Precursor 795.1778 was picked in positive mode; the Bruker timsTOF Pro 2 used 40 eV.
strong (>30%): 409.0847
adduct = [2M+Na]+
formula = C19H16ClFN4O2
rdbe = 13
